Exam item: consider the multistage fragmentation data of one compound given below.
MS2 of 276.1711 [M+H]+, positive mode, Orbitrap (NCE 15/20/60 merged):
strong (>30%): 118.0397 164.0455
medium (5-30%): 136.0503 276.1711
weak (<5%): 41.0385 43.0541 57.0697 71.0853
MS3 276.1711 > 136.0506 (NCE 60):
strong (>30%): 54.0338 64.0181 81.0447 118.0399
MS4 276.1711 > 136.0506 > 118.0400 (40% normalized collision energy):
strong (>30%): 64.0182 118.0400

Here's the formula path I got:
C15H22N3O2+ -(C9H16O)-> C6H6N3O+ -(H2O)-> C6H4N3+
Give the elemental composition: C15H21N3O2
Putative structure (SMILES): CCCCC(CC)COC(=O)c1ncnc2[nH]ccc12
